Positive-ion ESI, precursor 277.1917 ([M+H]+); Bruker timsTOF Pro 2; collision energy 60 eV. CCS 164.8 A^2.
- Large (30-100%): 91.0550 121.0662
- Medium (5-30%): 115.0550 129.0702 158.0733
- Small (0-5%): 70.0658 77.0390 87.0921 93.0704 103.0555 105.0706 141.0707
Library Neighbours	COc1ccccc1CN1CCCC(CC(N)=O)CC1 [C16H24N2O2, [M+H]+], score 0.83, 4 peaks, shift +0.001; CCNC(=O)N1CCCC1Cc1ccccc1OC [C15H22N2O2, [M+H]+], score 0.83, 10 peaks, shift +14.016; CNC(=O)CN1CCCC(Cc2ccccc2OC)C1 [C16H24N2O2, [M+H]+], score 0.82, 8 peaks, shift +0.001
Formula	C16H24N2O2
Fragments	158.0733 C11H10O+; 141.0707 C11H9+; 129.0702 C10H9+; 121.0662 C8H9O+; 115.0550 C9H7+; 91.0550 C7H7+; 77.0390 C6H5+; 70.0658 C4H8N+
Smiles	COc1ccccc1CC(C)CC(=O)N1CCC(N)C1
